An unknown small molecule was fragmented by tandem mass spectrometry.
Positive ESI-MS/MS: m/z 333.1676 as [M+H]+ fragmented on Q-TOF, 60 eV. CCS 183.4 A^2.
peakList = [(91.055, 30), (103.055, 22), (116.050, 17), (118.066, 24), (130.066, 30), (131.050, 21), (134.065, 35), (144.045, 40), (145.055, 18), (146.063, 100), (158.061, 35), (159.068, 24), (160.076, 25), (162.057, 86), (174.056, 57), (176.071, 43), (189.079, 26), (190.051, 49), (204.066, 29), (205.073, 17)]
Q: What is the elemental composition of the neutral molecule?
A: C15H20N6O3
Q: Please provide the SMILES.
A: COc1cc2c(cc1OC)CN(C(=O)NCc1nnn(C)n1)CC2
